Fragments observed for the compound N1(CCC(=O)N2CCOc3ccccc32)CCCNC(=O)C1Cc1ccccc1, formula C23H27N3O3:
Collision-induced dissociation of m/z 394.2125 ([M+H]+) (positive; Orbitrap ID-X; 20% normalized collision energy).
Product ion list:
98.060:2 134.096:7 146.096:2 148.112:4 189.139:97 217.134:100 219.113:8 231.149:12 233.129:62 323.176:4 366.217:24 394.213:27
